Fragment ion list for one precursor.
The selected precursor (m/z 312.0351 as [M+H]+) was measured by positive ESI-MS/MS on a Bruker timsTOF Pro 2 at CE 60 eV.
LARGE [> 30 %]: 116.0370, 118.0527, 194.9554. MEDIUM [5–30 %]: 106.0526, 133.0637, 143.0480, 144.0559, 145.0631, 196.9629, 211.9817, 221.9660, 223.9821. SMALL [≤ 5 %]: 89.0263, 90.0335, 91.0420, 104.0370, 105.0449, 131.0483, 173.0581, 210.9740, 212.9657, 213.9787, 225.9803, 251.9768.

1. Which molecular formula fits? C12H14BrN3O2
2. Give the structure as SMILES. CC(C)OCC(=O)Nc1cc(Br)c2cc[nH]c2n1
3. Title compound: N-{4-bromo-1H-pyrrolo[2,3-b]pyridin-6-yl}-2-(propan-2-yloxy)acetamide
